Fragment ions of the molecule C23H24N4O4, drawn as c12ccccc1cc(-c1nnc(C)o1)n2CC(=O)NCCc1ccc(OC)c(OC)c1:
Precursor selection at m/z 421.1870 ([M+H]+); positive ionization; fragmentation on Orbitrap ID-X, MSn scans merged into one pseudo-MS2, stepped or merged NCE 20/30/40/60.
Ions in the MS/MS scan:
- intense: 89.0384 [C7H5+]	116.0493 [C8H6N+]	144.0442 [C9H6NO+]	212.0818 [C12H10N3O+]	240.0767 [C13H10N3O2+]
- moderate: 42.0338 [C2H4N+]	63.0228	69.0446	171.0552 [C10H7N2O+]
- faint: 115.0415 [C8H5N+]	128.0493 [C9H6N+]	134.0599 [C8H8NO+]	143.0603 [C9H7N2+]	146.0599 [C9H8NO+]	161.0470	421.1867 [C23H25N4O4+]
